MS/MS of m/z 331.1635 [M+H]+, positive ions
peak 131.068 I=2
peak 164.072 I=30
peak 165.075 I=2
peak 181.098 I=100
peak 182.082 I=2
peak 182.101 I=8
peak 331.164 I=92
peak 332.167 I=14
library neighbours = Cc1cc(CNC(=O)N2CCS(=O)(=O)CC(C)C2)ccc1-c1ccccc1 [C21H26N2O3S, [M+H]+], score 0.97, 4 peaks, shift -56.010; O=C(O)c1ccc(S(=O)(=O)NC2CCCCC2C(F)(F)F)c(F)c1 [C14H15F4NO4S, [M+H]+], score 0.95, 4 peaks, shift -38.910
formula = C16H21F3N2O2
fragments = 181.098 C9H13N2O2+, 164.072 C9H10NO2+
groups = amide, trifluoromethyl
smiles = n1oc2c(c1C(=O)NC1CCCC(C(F)(F)F)C1)CCCCC2
name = N-[3-(trifluoromethyl)cyclohexyl]-4H,5H,6H,7H,8H-cyclohepta[d][1,2]oxazole-3-carboxamide
instrument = Bruker timsTOF Pro 2
collision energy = 20 eV
ccs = 175.9
